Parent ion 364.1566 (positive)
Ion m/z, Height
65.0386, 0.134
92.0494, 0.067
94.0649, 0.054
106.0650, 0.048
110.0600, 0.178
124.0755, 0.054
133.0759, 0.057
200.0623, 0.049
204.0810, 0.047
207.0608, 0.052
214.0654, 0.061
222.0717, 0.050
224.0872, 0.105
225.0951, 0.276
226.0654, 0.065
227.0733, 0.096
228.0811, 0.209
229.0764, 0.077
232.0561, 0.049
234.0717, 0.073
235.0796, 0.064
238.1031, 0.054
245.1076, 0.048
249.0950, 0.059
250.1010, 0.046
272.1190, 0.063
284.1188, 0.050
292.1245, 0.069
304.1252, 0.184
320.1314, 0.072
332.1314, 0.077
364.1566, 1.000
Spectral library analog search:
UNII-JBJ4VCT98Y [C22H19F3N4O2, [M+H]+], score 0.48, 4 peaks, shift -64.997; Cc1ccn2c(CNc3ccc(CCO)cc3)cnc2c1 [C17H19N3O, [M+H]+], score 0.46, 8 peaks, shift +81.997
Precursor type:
[M+H]+
Elemental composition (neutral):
C20H18FN5O
What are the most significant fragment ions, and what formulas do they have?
332.1314 C19H15FN5+, 320.1314 C18H15FN5+, 227.0733 C12H8FN4+, 94.0649 C6H8N+, 92.0494 C6H6N+
Structure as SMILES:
Cc1cccc(-c2[nH]ncc2-c2ccc(F)c(-c3cnn(CCO)c3)c2)n1
MS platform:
Orbitrap ID-X, MSn scans merged into one pseudo-MS2
Energy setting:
merged NCE 20/40/60
